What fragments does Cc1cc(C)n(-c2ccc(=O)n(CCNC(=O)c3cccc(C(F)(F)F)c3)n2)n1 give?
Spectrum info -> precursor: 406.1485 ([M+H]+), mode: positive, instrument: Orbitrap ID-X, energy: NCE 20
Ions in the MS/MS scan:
191.093 / 17 "C9H11N4O+"; 216.063 / 37 "C10H9F3NO+"; 217.109 / 14 "C11H13N4O+"; 406.148 / 100 "C19H19F3N5O2+"
